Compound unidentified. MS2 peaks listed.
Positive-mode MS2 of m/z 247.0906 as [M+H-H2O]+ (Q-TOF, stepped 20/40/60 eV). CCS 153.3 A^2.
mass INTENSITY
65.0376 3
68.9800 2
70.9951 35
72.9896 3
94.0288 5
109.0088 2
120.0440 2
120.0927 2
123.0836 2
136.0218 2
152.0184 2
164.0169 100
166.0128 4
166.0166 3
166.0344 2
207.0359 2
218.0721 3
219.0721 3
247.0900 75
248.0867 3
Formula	C13H16N2O2S
Smiles	OC1CCCN(Cc2csc(-c3ccco3)n2)C1
